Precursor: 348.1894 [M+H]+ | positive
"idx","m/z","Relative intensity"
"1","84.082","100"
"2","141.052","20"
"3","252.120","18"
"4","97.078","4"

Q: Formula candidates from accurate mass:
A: C19H23F2N3O (+3.5 ppm), C18H25N3O4 (-6.9 ppm), C18H31ClFNS (-8.2 ppm), C11H25N9O2S (-8.8 ppm), C13H28ClF2N3O3 (+9.8 ppm); 34 CHNOPSFCl formulas within 10 ppm
Q: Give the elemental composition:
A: C19H23F2N3O
Q: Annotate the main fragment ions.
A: 252.120 C14H16F2NO+, 141.052 C8H7F2+, 97.078 C5H9N2+, 84.082 C5H10N+
Q: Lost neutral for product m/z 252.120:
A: C5H8N2
Q: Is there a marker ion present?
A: 84.082 = tetrahydropyridinium (piperidine type)
Q: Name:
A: 3-(2,3-difluorophenyl)-1-[3-(2-ethyl-1H-imidazol-1-yl)piperidin-1-yl]propan-1-one
Q: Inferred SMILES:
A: CCc1nccn1C1CCCN(C(=O)CCc2cccc(F)c2F)C1
Q: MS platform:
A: Bruker timsTOF Pro 2
Q: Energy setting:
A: 40 eV
Q: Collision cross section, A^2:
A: 175.3
